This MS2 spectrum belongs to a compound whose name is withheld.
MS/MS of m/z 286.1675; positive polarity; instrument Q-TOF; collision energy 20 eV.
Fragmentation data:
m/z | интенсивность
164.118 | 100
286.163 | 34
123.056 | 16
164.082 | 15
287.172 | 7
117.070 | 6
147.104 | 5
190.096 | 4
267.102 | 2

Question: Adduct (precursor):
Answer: [M+H-H2O]+
Question: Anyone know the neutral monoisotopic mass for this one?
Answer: 303.1695
Question: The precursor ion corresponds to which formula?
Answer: C15H20N5O+
Question: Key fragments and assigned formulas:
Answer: 190.096 C10H12N3O+, 164.118 C9H14N3+, 164.082 C8H10N3O+, 123.056 C6H7N2O+
Question: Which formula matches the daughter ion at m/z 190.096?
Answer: C10H12N3O+
Question: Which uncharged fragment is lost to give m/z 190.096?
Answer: C5H8N2
Question: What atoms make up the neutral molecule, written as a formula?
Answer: C15H21N5O2
Question: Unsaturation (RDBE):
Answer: 8
Question: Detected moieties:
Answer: amide, imidazole, pyrazole
Question: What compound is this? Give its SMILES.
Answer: CCc1nc(C(=O)NC2CCOC2c2cnn(C)c2C)c[nH]1
